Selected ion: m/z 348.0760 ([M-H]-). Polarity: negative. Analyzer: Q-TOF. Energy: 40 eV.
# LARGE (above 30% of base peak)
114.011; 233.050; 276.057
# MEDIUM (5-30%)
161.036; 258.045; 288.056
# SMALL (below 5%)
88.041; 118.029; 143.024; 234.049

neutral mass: 349.0829
precursor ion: C16H15ClN3O4-
fragments: 288.056 C14H11ClN3O2-, 276.057 C13H11ClN3O2-, 258.045 C13H9ClN3O-, 233.050 C12H10ClN2O-, 161.036 C8H5N2O2-, 118.029 C7H4NO-, 114.011 C5H5ClN-
neutral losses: C2H4O2 (acetic acid) to 288.056
formula: C16H16ClN3O4
rdbe: 10
groups: carboxylic acid, amide, benzene ring, aryl chloride
smiles: Cn1cc(Cl)cc1C(=O)Nc1ccc(C(=O)NCCC(=O)O)cc1
